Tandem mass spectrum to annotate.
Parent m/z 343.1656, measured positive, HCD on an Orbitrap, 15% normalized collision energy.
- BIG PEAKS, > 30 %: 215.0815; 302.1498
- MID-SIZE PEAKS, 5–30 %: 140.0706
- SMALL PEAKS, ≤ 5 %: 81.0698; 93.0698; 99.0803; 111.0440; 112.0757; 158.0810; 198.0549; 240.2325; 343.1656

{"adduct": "[M+H]+", "formula": "C19H22N2O4", "smiles": "O=C(NC1(CCO)CCOCC1)c1noc2c1CCc1ccccc1-2"}
